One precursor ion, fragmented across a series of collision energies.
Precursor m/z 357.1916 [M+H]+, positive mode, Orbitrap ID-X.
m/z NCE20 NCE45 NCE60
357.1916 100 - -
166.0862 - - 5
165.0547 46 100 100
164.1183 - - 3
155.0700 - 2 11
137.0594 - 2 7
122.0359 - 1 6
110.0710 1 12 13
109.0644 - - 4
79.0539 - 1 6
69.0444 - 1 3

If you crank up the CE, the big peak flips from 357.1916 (C19H25N4O3+) to 165.0547 (C9H9O3+).
{"formula": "C19H24N4O3", "smiles": "COc1ccc(C(=O)N2CCC(Nc3ccnc(C)n3)CC2)cc1OC"}
